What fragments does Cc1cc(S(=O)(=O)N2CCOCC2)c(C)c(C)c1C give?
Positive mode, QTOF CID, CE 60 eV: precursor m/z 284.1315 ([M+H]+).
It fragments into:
x=77.039 y=54 (C6H5+)
x=79.054 y=42
x=86.060 y=7 (C4H8NO+)
x=91.054 y=100
x=93.070 y=10
x=103.054 y=33
x=105.070 y=95
x=107.086 y=4
x=115.054 y=53 (C9H7+)
x=117.070 y=90 (C9H9+)
x=131.086 y=12 (C10H11+)
x=133.102 y=27 (C10H13+)
